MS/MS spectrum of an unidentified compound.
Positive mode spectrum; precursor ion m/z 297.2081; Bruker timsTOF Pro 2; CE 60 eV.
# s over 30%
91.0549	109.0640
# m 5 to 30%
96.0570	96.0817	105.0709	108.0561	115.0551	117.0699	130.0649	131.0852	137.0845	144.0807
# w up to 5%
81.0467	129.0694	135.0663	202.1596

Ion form [M+H]+; neutral M computed as 297.2081 - 1.0073 = 296.2008.
Within 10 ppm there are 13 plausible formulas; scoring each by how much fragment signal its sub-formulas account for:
C15H25FN4O -1.4 ppm, 88%
C18H24N4 +2.5 ppm, 95%
C8H22F2N10 +3.8 ppm, 51%
C17H28O4 +7.0 ppm, 66%
C15H28N4S -8.9 ppm, 87%
Formula C18H24N4 matches the most product ion signal (+2.5 ppm, 9 rings plus double bonds).
Can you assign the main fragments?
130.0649 C9H8N+, loss of C9H17N3
117.0699 C9H9+, loss of C9H16N4
109.0640 C5H7N3+, loss of C13H18N
96.0817 C6H10N+, loss of C12H15N3
91.0549 C7H7+, loss of C11H18N4; benzyl/tropylium
The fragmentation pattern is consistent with CC1(C)CCN(Cc2nccc(N)n2)CC1c1ccccc1, formula C18H24N4.
